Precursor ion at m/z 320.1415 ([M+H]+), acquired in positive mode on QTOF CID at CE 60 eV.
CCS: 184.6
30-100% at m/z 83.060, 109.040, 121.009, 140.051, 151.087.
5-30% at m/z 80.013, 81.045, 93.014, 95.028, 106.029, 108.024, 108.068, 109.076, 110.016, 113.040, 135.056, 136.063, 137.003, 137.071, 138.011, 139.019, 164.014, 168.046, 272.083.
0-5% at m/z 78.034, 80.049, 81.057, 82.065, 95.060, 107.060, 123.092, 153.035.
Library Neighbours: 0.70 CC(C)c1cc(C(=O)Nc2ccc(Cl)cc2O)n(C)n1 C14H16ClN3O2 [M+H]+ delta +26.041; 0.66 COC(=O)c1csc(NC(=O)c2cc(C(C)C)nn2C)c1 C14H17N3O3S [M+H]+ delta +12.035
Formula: C16H18FN3O3
Fragments: 151.087 C8H11N2O+; 140.051 C7H7FNO+; 121.009 C7H2FO+; 109.040 C5H5N2O+; 83.060 C4H7N2+
Smiles: COC(=O)c1ccc(NC(=O)c2cc(C(C)C)nn2C)cc1F
